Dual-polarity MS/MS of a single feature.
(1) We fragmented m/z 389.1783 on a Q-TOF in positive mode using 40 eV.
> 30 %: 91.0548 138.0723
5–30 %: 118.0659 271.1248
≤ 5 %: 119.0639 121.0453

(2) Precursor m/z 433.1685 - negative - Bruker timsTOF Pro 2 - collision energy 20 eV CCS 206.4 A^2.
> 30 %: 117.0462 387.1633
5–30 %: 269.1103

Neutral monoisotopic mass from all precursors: 388.1710 from 389.1783 as [M+H]+; 388.1703 from 433.1685 as [M+HCOO]-.
Formula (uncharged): C23H21FN4O. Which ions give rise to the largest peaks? from the [M+HCOO]- precursor, 387.1633 C23H20FN4O-; 269.1103 C16H14FN2O-; 117.0462 C7H5N2-. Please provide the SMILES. O=C(NCc1ccccc1)NC(Cn1cnc2ccccc21)c1ccc(F)cc1. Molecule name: 3-[2-(1H-1,3-benzodiazol-1-yl)-1-(4-fluorophenyl)ethyl]-1-benzylurea.
